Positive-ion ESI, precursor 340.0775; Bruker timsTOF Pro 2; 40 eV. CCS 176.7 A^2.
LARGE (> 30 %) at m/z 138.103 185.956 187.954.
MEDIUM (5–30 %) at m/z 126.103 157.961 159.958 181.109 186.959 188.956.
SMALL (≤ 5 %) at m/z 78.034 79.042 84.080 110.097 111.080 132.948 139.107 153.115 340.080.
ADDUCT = [M+H]+
FORMULA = C13H18BrN5O
SMILES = Cn1c(CNC(=O)c2cc(Br)cn2C)nnc1C(C)C
NAME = 4-bromo-1-methyl-N-{[4-methyl-5-(propan-2-yl)-4H-1,2,4-triazol-3-yl]methyl}-1H-pyrrole-2-carboxamide
